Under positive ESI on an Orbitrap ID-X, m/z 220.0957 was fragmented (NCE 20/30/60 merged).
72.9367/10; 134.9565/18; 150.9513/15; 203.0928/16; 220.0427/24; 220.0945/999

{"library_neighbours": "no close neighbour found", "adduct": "[M]+", "candidate_formulas": "C10H12N4O2 (+1.0 ppm), C7H13FN4O3 (-4.2 ppm), C5H13ClN8 (+4.9 ppm); 4 CHNOPSFCl formulas within 5 ppm", "formula": "C10H12N4O2"}
